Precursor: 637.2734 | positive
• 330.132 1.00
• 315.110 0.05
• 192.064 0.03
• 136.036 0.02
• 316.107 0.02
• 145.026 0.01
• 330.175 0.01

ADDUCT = [2M+Na]+
FORMULA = C16H21NO5
PRECURSOR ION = C32H42N2NaO10+
FRAGMENTS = 330.132 C16H21NNaO5+
SMILES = COc1cc(C)ccc1OCCC(=O)N1CCC(C(=O)O)C1
INSTRUMENT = Bruker timsTOF Pro 2
COLLISION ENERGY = 60 eV
CCS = 232.6
